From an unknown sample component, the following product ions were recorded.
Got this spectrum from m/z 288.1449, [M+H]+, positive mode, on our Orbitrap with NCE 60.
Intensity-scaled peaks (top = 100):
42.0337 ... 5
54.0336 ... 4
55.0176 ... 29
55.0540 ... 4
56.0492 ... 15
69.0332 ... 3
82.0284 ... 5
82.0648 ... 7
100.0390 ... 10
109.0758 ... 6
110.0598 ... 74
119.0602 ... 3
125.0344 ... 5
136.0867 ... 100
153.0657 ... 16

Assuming [M+H]+, subtracting the adduct gives 288.1449 - 1.0073 = 287.1376 Da for the neutral.
Of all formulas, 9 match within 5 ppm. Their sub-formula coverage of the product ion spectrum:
C14H25NOS2 -0.5 ppm, 51%
C14H17N5O2 -2.1 ppm, 100%
C13H21NO6 +2.6 ppm, 54%
m/z 136.0867 fits C7H10N3+ from C14H17N5O2 but has no sub-formula in C13H21NO6.
Fragments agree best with C14H17N5O2, which has 9 rings plus double bonds and a -2.1 ppm error.
Assigned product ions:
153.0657 C7H9N2O2+, loss of C7H9N3
136.0867 C7H10N3+, loss of C7H8N2O2
125.0344 C5H5N2O2+, loss of C9H13N3
109.0758 C6H9N2+, loss of C8H9N3O2
Substructures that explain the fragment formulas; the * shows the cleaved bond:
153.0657 *Cc1cn(CC)c(=O)[nH]c1=O
136.0867 *Nc1ncnc2c1CCC2
We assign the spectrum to 5-[({5H,6H,7H-cyclopenta[d]pyrimidin-4-yl}amino)methyl]-1-ethyl-1,2,3,4-tetrahydropyrimidine-2,4-dione, formula C14H17N5O2, SMILES c1nc2c(c(NCc3cn(CC)c(=O)[nH]c3=O)n1)CCC2.
